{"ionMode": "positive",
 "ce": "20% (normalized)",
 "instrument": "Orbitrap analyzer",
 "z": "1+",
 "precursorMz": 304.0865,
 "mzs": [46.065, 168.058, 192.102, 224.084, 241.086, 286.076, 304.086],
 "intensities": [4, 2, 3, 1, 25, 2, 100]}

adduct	[M+H]+
neutral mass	303.0793
candidate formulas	C14H19Cl2NO2 (-0.2 ppm), C9H16ClF2N3O4 (-1.7 ppm), C10H17ClF3N3S (+2.8 ppm), C10H20ClFNO4P (-3.4 ppm); 24 CHNOPSFCl formulas within 5 ppm
formula	C14H19Cl2NO2
precursor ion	C14H20Cl2NO2+
fragments	241.086 C12H16ClNO2+; 192.102 C11H14NO2+
rdbe	5
class	Nitrogen mustard compounds
name	chlorambucil
smiles	O=C(O)CCCc1ccc(N(CCCl)CCCl)cc1
